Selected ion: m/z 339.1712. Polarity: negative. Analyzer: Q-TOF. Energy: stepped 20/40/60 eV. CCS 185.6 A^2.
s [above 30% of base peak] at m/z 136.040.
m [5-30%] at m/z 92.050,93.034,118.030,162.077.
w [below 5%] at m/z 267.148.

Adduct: [M-H]-. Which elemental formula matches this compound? C20H24N2O3. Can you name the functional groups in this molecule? amide, benzene ring. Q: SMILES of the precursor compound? CC(CCc1ccccc1)NC(=O)C(C)Oc1ccc(C(N)=O)cc1.
